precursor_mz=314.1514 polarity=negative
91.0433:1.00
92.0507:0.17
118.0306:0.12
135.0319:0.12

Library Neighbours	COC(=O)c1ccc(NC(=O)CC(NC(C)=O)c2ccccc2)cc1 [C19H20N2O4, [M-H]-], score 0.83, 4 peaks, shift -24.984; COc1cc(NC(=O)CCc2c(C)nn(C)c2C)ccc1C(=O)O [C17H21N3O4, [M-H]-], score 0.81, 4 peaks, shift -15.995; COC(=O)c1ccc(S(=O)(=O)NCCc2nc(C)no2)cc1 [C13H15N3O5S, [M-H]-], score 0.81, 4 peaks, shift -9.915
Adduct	[M-H]-
Formula	C17H21N3O3
Precursor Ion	C17H20N3O3-
Fragments	135.0319 C7H5NO2-, 118.0306 C7H4NO-, 92.0507 C6H6N-, 91.0433 C6H5N-
Smiles	CCOC(=O)c1ccc(NC(=O)Cc2c(C)nn(C)c2C)cc1
Instrument	Bruker timsTOF Pro 2
Collision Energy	60 eV
Ccs	186.9
